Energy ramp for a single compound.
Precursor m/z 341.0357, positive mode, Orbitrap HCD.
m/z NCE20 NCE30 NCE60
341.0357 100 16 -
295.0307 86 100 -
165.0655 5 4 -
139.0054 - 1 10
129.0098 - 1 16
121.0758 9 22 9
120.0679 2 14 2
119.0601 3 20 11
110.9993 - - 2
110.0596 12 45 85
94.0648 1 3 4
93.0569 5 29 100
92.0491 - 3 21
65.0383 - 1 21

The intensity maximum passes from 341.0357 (C14H14ClN2O4S+) at low energy to 93.0569 (C6H7N+) at high energy.
ADDUCT	[M+H]+
FRAGMENTS	295.0307 C13H12ClN2O2S+, 121.0758 C7H9N2+, 120.0679 C7H8N2+, 119.0601 C7H7N2+, 93.0569 C6H7N+, 92.0491 C6H6N+
FORMULA	C14H13ClN2O4S
SMILES	O=C(O)CN(Cc1ccccn1)S(=O)(=O)c1cccc(Cl)c1
